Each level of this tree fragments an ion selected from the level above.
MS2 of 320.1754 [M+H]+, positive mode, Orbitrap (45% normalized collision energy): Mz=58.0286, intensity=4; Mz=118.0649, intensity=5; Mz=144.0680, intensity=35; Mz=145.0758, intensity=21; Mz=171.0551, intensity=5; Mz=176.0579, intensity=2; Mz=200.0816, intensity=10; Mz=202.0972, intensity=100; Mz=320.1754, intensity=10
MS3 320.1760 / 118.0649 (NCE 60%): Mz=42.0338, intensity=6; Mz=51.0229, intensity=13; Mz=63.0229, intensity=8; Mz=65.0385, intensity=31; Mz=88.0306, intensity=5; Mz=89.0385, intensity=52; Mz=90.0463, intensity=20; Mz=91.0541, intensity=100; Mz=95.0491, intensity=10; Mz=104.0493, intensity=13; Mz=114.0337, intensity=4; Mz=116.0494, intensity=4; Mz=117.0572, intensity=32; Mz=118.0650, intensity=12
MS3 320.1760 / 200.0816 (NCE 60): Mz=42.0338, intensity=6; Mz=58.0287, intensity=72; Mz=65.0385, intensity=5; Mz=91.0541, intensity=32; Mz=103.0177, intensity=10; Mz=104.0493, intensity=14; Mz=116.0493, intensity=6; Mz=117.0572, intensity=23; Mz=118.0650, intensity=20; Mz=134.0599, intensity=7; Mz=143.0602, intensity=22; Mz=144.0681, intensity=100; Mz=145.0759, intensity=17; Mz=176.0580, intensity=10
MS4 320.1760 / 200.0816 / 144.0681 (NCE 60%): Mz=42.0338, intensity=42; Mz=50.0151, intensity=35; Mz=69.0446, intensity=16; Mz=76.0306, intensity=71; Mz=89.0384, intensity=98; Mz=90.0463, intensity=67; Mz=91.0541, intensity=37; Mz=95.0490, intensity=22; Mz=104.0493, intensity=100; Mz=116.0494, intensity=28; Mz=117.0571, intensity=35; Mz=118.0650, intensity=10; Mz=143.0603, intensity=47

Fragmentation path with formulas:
C20H22N3O+, minus C12H14N2O gives C8H8N+
C20H22N3O+, minus C9H12 gives C11H10N3O+, minus C2H2NO gives C9H8N2+
Give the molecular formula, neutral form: C20H21N3O. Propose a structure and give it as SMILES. C(=O)(c1ccc(-n2ccnc2)cc1)N(C)C(C)c1ccc(C)cc1.
